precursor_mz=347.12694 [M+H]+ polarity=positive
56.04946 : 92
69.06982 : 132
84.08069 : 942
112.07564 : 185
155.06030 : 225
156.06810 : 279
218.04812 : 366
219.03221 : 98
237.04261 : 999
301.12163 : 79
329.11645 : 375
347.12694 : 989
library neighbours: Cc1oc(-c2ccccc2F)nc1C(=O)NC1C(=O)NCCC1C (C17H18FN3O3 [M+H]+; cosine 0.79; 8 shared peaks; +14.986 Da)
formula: C17H19ClN4O2
fragments: 329.11645 C17H18ClN4O+; 219.03221 C11H8ClN2O+; 218.04812 C11H9ClN3+; 156.06810 C10H8N2+; 155.06030 C10H7N2+; 112.07564 C6H10NO+; 84.08069 C5H10N+; 69.06982 C5H9+
neutral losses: H2O (water) to 329.11645
name: 1-(2-chlorophenyl)-5-methyl-N-(2-oxoazepan-3-yl)-1H-pyrazole-3-carboxamide
smiles: Cc1cc(C(=O)NC2CCCCNC2=O)nn1-c1ccccc1Cl
instrument: Orbitrap ID-X, MSn scans merged into one pseudo-MS2
collision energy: NCE 15/20/30/40/60 merged
